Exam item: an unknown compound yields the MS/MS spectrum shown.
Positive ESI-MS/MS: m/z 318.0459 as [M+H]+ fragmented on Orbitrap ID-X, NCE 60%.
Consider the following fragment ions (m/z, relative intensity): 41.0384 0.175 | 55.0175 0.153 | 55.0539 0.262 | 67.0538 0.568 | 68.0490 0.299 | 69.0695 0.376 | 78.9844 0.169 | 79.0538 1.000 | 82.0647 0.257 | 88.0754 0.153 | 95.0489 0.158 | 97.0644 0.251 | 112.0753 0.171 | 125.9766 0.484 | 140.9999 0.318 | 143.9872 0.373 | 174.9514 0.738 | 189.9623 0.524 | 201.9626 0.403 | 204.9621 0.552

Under [M+H]+, neutral M equals 318.0459 - 1.0073 = 317.0386 Da.
Note: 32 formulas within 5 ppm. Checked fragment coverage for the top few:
C14H12N3O2PS -0.5 ppm, 90%
C12H15NO5S2 -1.7 ppm, 100%
C10H15ClF2NO4P -2.9 ppm, 82%
C11H15Cl2F2NO3 -3.4 ppm, 75%
C11H13FN3O3PS -4.1 ppm, 90%
Evidence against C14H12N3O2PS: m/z 174.9514 is matched only by C5H3O3S2+ from C12H15NO5S2.
We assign C12H15NO5S2, which fits the MS/MS peaks best (-1.7 ppm; RDBE = 6).
Sub-formulas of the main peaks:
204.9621 C6H5O4S2+, loss of C6H11NO
201.9626 C6H4NO3S2+, loss of C6H12O2
189.9623 C5H4NO3S2+, loss of C7H12O2
174.9514 C5H3O3S2+, loss of C7H13NO2
143.9872 C5H4O3S+, loss of C7H12NO2S
125.9766 C5H2O2S+, loss of C7H14NO3S
79.0538 C6H7+, loss of C6H9NO5S2
69.0695 C5H9+, loss of C7H7NO5S2
67.0538 C5H7+, loss of C7H9NO5S2
Structural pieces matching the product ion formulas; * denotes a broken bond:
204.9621 *S(=O)(=O)c1ccsc1C(=O)OC
174.9514 *C(=O)c1sccc1S(*)(=O)=O
125.9766 *OC(=O)c1sccc1*
Confirmed: COC(=O)c1sccc1S(=O)(=O)N1C2CCC1COC2 (C12H15NO5S2).
